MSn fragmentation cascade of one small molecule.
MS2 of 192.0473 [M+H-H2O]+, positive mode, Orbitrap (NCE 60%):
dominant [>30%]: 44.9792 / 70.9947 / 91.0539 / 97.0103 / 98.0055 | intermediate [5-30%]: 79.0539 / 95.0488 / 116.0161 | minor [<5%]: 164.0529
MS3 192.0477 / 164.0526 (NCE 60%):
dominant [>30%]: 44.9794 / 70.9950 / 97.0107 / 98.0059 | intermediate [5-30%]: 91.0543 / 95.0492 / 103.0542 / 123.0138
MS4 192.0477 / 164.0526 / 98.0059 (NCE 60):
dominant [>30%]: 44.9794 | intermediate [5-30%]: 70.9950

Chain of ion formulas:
C10H10NOS+, minus CO gives C9H10NS+, minus C5H6 gives C4H4NS+
formula	C10H11NO2S
smiles	O=C(O)C1C2CCC1(c1cscn1)C2
